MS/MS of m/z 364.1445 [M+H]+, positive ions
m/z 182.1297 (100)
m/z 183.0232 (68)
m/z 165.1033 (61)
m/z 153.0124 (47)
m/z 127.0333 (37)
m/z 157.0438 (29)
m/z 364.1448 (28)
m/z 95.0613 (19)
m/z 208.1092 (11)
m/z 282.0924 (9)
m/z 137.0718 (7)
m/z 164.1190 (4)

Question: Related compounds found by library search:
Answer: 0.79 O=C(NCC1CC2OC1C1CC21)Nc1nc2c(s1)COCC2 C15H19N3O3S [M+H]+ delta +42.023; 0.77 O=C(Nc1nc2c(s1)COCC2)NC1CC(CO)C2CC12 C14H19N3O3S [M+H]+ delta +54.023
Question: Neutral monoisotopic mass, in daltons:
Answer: 363.1365
Question: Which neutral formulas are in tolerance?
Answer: C16H21N5O3S (+2.0 ppm), C12H26FNO8S (+2.5 ppm), C13H23Cl2N7O (+8.6 ppm), C10H26N3O9P (-9.5 ppm); 85 CHNOPSFCl formulas within 10 ppm
Question: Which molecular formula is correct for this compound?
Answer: C16H21N5O3S
Question: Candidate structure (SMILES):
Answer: Cn1cc(C2OCCCC2NC(=O)Nc2nc3c(s2)COCC3)cn1
Question: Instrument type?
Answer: Bruker timsTOF Pro 2
Question: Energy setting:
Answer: stepped 20/40/60 eV
Question: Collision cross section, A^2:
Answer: 181.6
